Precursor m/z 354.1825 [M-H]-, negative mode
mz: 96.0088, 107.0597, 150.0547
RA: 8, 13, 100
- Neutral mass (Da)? 355.1896
- What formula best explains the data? C20H25N3O3
- What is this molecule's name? 2-(1,3-dioxo-2,3,3a,4,7,7a-hexahydro-1H-isoindol-2-yl)-4-methyl-N-(6-methylpyridin-2-yl)pentanamide
- In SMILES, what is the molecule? Cc1cccc(NC(=O)C(CC(C)C)N2C(=O)C3CC=CCC3C2=O)n1
- MS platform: Bruker timsTOF Pro 2
- Energy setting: 40 eV
- Collision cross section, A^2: 186.4
